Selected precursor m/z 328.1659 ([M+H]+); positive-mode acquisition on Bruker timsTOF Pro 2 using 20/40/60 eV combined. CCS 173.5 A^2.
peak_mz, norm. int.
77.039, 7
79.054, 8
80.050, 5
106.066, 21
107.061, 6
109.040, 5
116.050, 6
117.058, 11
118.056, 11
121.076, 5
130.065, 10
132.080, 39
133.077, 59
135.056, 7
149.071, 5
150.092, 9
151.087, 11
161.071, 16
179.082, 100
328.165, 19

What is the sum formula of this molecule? C18H21N3O3. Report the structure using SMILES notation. O=C(c1c[nH]nc1C1CCOCC1)N1CC(CO)c2ccccc21.
